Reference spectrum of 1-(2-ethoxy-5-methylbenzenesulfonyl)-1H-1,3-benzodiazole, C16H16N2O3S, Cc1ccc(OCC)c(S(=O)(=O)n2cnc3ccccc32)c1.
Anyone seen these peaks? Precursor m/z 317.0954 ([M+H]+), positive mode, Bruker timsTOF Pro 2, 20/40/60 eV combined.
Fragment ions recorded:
strong (>30%): 127.022 155.017
medium (5-30%): 77.039 78.046 79.054 91.054 99.026 109.011 157.013 199.043 317.096
